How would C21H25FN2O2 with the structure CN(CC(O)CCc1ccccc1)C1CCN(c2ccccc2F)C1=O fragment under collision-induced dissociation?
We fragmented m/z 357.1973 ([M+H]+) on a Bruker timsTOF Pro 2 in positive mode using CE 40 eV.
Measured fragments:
<pre>
1) (339.186, 26)
2) (247.125, 17)
3) (228.139, 11)
4) (221.109, 23)
5) (206.155, 31)
6) (193.114, 21)
7) (190.160, 11)
8) (188.144, 41)
9) (178.067, 13)
10) (162.129, 14)
11) (160.113, 8)
12) (134.097, 9)
13) (131.086, 100)
14) (129.070, 15)
15) (124.056, 86)
16) (122.040, 9)
17) (105.070, 23)
18) (91.054, 90)
19) (72.081, 13)
20) (70.065, 45)
</pre>
